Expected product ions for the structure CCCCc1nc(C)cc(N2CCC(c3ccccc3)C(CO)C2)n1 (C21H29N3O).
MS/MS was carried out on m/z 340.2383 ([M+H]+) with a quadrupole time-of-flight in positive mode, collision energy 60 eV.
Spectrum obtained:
84.0443 (619, C4H6NO+), 91.0545 (468, C7H7+), 115.0547 (657, C9H7+), 117.0705 (566, C9H9+), 123.0803 (488), 136.0899 (477), 148.0871 (333, C8H10N3+), 178.1344 (999, C10H16N3+), 192.1496 (364, C11H18N3+), 204.1499 (297, C12H18N3+), 340.2385 (400, C21H30N3O+)
CCS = 190.9
